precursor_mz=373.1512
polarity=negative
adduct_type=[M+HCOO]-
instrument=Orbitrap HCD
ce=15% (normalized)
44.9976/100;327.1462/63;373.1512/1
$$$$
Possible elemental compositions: C17H20N4O3 (-1.7 ppm), C16H28Cl2F2 (-1.9 ppm), C11H26Cl2N6O (-4.6 ppm); 23 CHNOPSFCl formulas within 5 ppm. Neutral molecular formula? C17H20N4O3. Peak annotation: 327.1462 C17H19N4O3-. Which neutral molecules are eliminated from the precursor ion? CH2O2 (formic acid from the adduct) to 327.1462. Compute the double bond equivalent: 10. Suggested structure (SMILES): Cc1noc(C)c1CCC(=O)NCc1ccc(-c2ccnn2C)o1.
